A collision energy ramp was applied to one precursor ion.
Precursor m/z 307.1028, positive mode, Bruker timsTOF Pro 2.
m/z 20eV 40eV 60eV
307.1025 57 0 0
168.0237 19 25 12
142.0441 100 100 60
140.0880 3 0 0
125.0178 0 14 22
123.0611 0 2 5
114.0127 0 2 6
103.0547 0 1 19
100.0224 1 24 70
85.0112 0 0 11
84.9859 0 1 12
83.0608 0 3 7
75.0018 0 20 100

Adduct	[M+H]+
Fragments	103.0547 C8H7+, 84.9859 C2HN2S+
Formula	C14H15FN4OS
Smiles	O=C(NCCc1cccc(F)c1)Nc1nnc(C2CC2)s1
